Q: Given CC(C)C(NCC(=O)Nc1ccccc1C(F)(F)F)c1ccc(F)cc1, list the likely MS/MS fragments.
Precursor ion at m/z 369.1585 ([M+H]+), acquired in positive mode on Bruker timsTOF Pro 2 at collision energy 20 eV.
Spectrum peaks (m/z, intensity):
{"mz_array": [151.0927,219.0746,109.0454,162.0535,123.0609], "intensity_array": [100,31,31,5,2]}
